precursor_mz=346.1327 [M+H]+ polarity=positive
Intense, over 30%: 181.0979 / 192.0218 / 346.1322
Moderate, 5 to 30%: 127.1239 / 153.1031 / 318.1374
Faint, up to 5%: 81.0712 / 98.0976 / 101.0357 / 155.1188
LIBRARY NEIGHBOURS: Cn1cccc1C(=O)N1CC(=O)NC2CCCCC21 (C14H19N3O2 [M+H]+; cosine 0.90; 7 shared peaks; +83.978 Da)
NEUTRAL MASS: 345.1244
FORMULA: C18H20ClN3O2
FRAGMENTS: 318.1374 C17H21ClN3O+; 192.0218 C10H7ClNO+; 181.0979 C9H13N2O2+; 153.1031 C8H13N2O+; 127.1239 C7H15N2+
SMILES: c12ccc(Cl)cc1c(C(=O)N1CC(=O)NC3CCCCC31)c(C)[nH]2
INSTRUMENT: Bruker timsTOF Pro 2
COLLISION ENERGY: 20 eV
CCS: 184.0
